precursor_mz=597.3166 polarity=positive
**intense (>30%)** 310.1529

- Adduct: [2M+Na]+
- Neutral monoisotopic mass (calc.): 287.1634
- Which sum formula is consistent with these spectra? C16H21N3O2
- MS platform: Bruker timsTOF Pro 2
- Energy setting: 20 eV
- Collision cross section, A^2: 241.0
